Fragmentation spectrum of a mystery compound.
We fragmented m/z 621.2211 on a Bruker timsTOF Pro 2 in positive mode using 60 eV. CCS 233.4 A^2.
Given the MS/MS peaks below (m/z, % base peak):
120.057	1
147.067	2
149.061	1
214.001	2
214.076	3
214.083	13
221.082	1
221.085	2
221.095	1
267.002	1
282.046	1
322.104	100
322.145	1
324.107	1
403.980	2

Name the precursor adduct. [2M+Na]+. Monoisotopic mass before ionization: 299.1158. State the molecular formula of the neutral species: C17H17NO4. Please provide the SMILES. O=C(C1COc2ccccc2O1)N(Cc1ccco1)C1CC1.
